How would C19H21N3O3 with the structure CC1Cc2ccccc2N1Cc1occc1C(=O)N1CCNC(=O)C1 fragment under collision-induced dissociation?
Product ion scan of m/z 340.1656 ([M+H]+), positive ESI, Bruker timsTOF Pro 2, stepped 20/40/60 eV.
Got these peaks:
mz,intensity,formula
109.0292,999,C6H5O2+
117.0583,53,C8H7N+
118.0659,708,C8H8N+
132.0815,226,C9H10N+
133.0893,267,C9H11N+
150.0556,296,C8H8NO2+
179.0817,137,C9H11N2O2+
199.0636,96,C12H9NO2+
207.0761,248,C10H11N2O3+
240.1024,920,C15H14NO2+
340.1661,554,C19H22N3O3+
CCS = 181.3
